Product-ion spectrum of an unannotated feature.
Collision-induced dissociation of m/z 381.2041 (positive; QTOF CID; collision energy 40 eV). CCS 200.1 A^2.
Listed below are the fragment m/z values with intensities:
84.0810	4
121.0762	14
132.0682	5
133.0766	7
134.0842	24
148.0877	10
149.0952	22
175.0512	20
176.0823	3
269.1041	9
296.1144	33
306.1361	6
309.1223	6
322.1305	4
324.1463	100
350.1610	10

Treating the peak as [M+H]+ leaves a neutral of 381.2041 - 1.0073 = 380.1968 Da.
The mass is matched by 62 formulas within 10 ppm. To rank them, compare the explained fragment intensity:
C20H24N6O2 +2.0 ppm, 100%
C15H27F3N6S -0.5 ppm, 99%
C11H26FN10O2P +1.7 ppm, 98%
Rather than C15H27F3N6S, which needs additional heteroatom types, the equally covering C20H24N6O2 is selected (+2.0 ppm, RDBE 12).
So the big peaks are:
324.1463 C17H18N5O2+, loss of C3H7N
296.1144 C15H14N5O2+, loss of C5H11N
175.0512 C9H7N2O2+, loss of C11H18N4
134.0842 C8H10N2+, loss of C12H15N4O2
121.0762 C7H9N2+, loss of C13H16N4O2
Possible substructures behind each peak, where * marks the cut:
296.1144 *N(*)c1cc(CNC(=O)c2cnc3onc(CC)c3c2)ccn1
175.0512 *C(=O)c1cnc2onc(CC)c2c1
It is 3-ethyl-N-{[2-(4-methylpiperazin-1-yl)pyridin-4-yl]methyl}-[1,2]oxazolo[5,4-b]pyridine-5-carboxamide, C20H24N6O2; SMILES string CCc1noc2ncc(C(=O)NCc3ccnc(N4CCN(C)CC4)c3)cc12.
